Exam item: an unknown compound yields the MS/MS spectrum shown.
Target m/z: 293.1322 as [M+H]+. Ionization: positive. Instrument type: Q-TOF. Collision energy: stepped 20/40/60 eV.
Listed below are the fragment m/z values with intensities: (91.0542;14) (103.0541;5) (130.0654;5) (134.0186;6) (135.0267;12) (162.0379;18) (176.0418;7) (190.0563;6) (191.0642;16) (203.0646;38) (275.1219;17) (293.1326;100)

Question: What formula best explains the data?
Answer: C15H20N2O2S
Question: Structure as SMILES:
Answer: CN(CC(C)(CO)CO)c1ncc(-c2ccccc2)s1
